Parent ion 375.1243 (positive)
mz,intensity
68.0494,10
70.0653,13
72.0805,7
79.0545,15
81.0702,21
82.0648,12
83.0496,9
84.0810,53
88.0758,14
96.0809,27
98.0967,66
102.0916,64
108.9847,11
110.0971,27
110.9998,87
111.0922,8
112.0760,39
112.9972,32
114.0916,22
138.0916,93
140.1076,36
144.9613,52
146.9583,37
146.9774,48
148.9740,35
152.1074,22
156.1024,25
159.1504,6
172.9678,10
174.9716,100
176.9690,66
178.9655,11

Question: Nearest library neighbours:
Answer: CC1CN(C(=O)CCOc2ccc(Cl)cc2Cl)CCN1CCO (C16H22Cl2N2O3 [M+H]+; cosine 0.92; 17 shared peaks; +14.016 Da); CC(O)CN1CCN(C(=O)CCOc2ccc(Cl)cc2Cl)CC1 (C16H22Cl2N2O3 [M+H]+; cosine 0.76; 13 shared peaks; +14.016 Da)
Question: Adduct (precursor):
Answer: [M+H]+
Question: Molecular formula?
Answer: C17H24Cl2N2O3
Question: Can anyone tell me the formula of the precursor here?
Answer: C17H25Cl2N2O3+
Question: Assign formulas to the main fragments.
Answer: 174.9716 C7H5Cl2O+; 138.0916 C8H12NO+; 110.9998 C6H4Cl+
Question: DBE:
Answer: 6
Question: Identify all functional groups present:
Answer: amide; alcohol; tertiary amine; benzene ring; piperazine; aryl chloride
Question: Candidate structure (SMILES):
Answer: CC1CN(C(=O)CCOc2ccc(Cl)cc2Cl)CC(C)N1CCO
Question: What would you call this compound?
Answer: 3-(2,4-dichlorophenoxy)-1-[(3R,5S)-4-(2-hydroxyethyl)-3,5-dimethylpiperazin-1-yl]propan-1-one
Question: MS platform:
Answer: Bruker timsTOF Pro 2
Question: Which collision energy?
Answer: 60 eV
Question: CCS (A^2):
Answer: 182.7
